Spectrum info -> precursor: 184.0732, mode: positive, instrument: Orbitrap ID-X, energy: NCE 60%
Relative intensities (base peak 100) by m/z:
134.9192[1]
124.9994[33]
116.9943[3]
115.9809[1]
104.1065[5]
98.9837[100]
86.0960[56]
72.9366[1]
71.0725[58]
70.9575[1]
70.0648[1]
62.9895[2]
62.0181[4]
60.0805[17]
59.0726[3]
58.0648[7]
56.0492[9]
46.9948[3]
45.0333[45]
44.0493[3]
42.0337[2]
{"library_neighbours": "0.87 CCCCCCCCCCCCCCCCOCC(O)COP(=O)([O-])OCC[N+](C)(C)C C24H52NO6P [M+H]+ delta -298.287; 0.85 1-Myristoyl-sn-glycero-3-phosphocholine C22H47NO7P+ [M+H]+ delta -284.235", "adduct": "[M]+", "formula": "C5H15NO4P+", "fragments": "124.9994 C2H6O4P+; 98.9837 H4O4P+; 86.0960 C5H12N+; 71.0725 C4H9N+; 45.0333 C2H5O+", "groups": "quaternary ammonium; phosphate", "name": "phosphocholine", "smiles": "OP(=O)(O)OCC[N+](C)(C)C"}
